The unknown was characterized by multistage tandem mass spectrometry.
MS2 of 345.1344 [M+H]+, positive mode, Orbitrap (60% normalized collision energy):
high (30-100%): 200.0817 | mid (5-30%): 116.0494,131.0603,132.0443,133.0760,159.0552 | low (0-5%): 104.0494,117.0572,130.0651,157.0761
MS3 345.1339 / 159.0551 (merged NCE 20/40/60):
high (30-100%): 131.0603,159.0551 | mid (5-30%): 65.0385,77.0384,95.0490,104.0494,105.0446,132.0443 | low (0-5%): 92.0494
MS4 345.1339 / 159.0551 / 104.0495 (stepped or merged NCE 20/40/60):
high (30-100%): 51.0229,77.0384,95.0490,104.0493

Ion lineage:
C20H17N4O2+, minus C11H10N2O gives C9H7N2O+, minus C2HNO gives C7H6N+
What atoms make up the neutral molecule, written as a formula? C20H16N4O2
Compound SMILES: Cc1cc(NC(=O)c2cc(-c3ccccc3)on2)n(-c2ccccc2)n1
